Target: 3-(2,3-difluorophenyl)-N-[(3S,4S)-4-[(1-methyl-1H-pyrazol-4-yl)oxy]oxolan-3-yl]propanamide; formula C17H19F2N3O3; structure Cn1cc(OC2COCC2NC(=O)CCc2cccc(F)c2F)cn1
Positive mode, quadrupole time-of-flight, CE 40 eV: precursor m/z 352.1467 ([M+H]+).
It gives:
[99.056, 27%][C4H7N2O+] [111.056, 15%][C5H7N2O+] [127.036, 7%][C7H5F2+] [137.071, 9%][C7H9N2O+] [141.052, 100%][C8H7F2+]
[167.082, 15%] [184.109, 32%][C8H14N3O2+] [238.105, 9%][C13H14F2NO+]
CCS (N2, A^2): 169.9
